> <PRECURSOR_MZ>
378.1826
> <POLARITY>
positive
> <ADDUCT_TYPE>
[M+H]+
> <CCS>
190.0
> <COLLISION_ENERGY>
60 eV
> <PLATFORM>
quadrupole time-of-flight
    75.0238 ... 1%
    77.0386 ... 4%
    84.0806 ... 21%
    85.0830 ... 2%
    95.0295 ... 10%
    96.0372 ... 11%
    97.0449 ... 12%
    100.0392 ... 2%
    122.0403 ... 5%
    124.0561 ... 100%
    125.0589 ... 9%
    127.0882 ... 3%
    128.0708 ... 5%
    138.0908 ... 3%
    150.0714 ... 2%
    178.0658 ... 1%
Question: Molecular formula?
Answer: C19H24FN3O4
Question: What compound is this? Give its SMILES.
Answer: CCOC(=O)NC1CCCN(C(=O)C2CC(=O)N(c3ccc(F)cc3)C2)C1
Question: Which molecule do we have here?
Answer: ethyl N-{1-[1-(4-fluorophenyl)-5-oxopyrrolidine-3-carbonyl]piperidin-3-yl}carbamate
